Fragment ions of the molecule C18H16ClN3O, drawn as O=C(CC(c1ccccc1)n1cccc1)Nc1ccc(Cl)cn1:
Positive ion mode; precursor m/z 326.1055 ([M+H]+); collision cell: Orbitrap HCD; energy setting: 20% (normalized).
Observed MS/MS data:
308.0949 | 100 <C18H15ClN3+>
259.0633 | 39 <C14H12ClN2O+>
241.0527 | 10 <C14H10ClN2+>
217.0528 | 12
198.0913 | 14 <C13H12NO+>
180.0808 | 18 <C13H10N+>
156.0806 | 49 <C11H10N+>
155.0006 | 15 <C6H4ClN2O+>
131.0491 | 15 <C9H7O+>
129.0213 | 42 <C5H6ClN2+>
105.0698 | 4 <C8H9+>
